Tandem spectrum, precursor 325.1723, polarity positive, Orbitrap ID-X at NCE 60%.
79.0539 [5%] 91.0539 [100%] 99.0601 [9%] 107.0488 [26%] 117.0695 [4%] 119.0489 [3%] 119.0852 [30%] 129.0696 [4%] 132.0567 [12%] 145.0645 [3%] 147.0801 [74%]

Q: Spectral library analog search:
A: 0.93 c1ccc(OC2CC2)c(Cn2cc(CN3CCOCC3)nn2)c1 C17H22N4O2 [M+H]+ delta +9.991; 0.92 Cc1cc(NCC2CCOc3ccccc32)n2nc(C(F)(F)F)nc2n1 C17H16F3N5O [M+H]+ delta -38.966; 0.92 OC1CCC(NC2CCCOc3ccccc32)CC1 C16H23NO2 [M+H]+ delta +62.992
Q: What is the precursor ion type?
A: [M+H]+
Q: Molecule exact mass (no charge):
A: 324.1649
Q: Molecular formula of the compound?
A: C17H22F2N2O2
Q: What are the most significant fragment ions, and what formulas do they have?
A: 147.0801 C10H11O+, 132.0567 C9H8O+, 119.0852 C9H11+, 107.0488 C7H7O+, 91.0539 C7H7+
Q: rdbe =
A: 7
Q: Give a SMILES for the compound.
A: O=C(NCC1CCOc2ccccc21)NC1CCC(F)(F)CC1
